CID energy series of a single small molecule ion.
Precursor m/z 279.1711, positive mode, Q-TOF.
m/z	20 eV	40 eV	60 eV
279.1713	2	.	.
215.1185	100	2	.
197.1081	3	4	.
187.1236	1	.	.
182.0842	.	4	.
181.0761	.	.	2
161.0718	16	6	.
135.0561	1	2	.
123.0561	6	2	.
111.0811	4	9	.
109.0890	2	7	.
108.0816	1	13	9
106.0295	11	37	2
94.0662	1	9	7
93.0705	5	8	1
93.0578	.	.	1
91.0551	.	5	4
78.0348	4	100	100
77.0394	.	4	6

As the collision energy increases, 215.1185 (C13H15N2O+) gives way to 78.0348 (C5H4N+) as the dominant ion.
- which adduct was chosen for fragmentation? [M+H]+
- Composition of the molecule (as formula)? C15H22N2O3
- Write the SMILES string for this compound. C1(OCC)CC(O)(CNC(=O)c2ccccn2)C1(C)C
